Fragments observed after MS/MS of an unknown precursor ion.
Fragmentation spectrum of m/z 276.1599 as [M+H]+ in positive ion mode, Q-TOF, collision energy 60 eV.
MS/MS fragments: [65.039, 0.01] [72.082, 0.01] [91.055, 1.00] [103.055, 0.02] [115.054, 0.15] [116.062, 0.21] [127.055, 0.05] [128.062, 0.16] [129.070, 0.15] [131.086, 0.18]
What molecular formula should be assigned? C16H21NO3
SMILES: CN(CC1CCc2ccccc21)C(=O)C(C)(C)C(=O)O
